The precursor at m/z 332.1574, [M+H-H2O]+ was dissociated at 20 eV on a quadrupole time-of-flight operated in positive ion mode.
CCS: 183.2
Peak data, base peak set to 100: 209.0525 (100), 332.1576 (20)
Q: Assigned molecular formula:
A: C18H21F2N3O2
Q: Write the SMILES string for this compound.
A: c1(C(F)F)nc2cc(C(=O)N3CCCC(O)(C4CC4)C3)ccc2n1C
